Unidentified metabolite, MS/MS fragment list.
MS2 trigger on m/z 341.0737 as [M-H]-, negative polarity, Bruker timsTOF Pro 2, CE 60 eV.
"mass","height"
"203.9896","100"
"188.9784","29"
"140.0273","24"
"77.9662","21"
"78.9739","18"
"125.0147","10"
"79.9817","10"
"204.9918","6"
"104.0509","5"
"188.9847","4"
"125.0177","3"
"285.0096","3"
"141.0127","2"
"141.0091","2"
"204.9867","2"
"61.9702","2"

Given [M-H]-, one obtains M = 341.0737 + 1.0073 = 342.0810 Da.
107 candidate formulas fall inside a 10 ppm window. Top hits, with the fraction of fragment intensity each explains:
C13H13ClF2N6O +0.7 ppm, 98%
C15H19ClN2O3S +1.4 ppm, 99%
C14H19N2O4PS +1.9 ppm, 100%
C13H18N4O3S2 -3.1 ppm, 99%
C13H15FN4O4S +3.4 ppm, 100%
Candidates C15H19ClN2O3S and C14H19N2O4PS share identical fragment coverage; final call C15H19ClN2O3S (+1.4 ppm, RDBE 7).
Assign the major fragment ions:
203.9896 C7H7ClNO2S-, loss of C8H11NO
188.9784 C7H6ClO2S-, loss of C8H12N2O
104.0509 C7H6N-, loss of C8H12ClNO3S
79.9817 H2NO2S-, loss of C15H16ClNO
78.9739 HNO2S-, loss of C15H17ClNO
77.9662 NO2S-, loss of C15H18ClNO
Give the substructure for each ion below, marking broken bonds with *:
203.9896 *NS(=O)(=O)c1cccc(Cl)c1C
188.9784 *S(=O)(=O)c1cccc(Cl)c1C
79.9817 *NS(*)(=O)=O
78.9739 *NS(*)(=O)=O
Conclusion: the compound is C1CCC12NC(=O)CCC2NS(=O)(=O)c1cccc(Cl)c1C, formula C15H19ClN2O3S.
